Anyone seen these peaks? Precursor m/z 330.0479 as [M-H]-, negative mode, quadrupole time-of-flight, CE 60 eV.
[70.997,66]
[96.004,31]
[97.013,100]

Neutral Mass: 331.0546
Formula: C16H14ClN3OS
Fragments: 97.013 C5H5S-, 96.004 C5H4S-
Name: N-[1-(3-chlorophenyl)-3-methyl-1H-pyrazol-5-yl]-3-methylthiophene-2-carboxamide
Smiles: Cc1cc(NC(=O)c2sccc2C)n(-c2cccc(Cl)c2)n1
